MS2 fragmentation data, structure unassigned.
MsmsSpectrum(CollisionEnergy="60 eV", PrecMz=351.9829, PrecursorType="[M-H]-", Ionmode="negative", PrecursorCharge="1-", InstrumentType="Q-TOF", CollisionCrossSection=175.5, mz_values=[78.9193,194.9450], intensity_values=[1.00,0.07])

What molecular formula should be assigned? C14H12BrNO5
2D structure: c1(C(=O)N2CCOCC2C(=O)O)cc2cccc(Br)c2o1
